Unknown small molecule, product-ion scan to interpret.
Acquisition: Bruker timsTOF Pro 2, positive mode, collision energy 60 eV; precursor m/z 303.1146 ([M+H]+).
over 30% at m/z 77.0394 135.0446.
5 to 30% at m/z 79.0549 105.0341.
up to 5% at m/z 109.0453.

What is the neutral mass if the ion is [M+H]+? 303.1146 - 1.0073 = 302.1073 Da.
50 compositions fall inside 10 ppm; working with C16H15FN2O3 (+2.2 ppm; RDBE 10).
Candidate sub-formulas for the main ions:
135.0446 C8H7O2+, loss of C8H9FN2O; methylenedioxybenzyl or methoxybenzoyl
109.0453 C7H6F+, loss of C9H10N2O3; fluorobenzyl
105.0341 C7H5O+, loss of C9H11FN2O2
Thus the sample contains 3-[(1,3-dioxaindan-5-yl)methyl]-1-[(4-fluorophenyl)methyl]urea (C16H15FN2O3), drawn as O=C(NCc1ccc(F)cc1)NCc1ccc2c(c1)OCO2.
